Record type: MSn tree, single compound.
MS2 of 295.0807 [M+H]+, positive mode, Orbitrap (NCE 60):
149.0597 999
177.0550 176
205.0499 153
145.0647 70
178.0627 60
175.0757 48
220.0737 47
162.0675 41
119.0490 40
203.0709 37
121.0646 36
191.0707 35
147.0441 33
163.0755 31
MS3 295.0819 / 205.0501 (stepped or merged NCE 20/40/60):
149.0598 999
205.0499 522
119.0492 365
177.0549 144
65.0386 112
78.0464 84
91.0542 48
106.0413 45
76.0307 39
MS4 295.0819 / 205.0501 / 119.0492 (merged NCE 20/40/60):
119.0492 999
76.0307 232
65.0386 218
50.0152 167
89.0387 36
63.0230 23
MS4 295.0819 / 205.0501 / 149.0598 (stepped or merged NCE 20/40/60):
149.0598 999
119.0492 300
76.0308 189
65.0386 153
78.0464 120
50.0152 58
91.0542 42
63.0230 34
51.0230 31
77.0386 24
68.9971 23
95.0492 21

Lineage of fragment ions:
C14H15O7+, minus C3H6O3 gives C11H9O4+, minus C2O2 gives C9H9O2+
Question: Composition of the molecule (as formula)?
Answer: C14H14O7
Question: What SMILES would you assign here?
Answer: COc1cc(OC)c2c(=O)oc(CC(O)C(=O)O)cc2c1
